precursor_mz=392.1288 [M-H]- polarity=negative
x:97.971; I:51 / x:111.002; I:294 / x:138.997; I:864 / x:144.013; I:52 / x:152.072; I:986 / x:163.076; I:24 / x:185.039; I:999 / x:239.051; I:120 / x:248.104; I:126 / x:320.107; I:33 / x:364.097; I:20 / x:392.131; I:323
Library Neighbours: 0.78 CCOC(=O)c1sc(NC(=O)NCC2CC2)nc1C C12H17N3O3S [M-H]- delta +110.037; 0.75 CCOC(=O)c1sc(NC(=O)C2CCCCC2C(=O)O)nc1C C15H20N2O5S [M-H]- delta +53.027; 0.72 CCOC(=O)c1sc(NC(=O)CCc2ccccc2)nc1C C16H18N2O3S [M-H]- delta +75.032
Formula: C18H23N3O5S
Smiles: CCOC(=O)c1sc(NC(=O)C(C)N2C(=O)C3CCCCC3C2=O)nc1C
Instrument: Bruker timsTOF Pro 2
Collision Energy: 40 eV
Ccs: 195.0
